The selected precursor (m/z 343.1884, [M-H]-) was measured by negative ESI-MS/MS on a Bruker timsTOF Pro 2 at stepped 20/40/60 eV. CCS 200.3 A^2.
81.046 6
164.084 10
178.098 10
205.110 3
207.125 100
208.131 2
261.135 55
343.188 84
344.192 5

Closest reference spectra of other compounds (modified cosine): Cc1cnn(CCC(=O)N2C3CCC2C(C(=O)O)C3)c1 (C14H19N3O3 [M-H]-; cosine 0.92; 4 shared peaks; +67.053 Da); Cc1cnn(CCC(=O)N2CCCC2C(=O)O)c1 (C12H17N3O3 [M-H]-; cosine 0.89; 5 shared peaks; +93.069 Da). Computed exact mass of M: 344.1961. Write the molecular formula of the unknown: C17H24N6O2. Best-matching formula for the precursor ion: C17H23N6O2-. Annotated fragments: 261.135 C13H17N4O2-, 207.125 C10H15N4O-, 164.084 C8H10N3O-. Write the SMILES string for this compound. Cc1cnn(CCC(=O)N2CCC(c3cc(O)nc(N(C)C)n3)C2)c1.
